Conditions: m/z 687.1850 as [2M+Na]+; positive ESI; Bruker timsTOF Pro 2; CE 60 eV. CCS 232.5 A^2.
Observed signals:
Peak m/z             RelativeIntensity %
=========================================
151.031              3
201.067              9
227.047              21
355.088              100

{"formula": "C12H20N4O3S2", "smiles": "Cc1csc(CNC(=O)NC2CCCN(S(C)(=O)=O)C2)n1"}
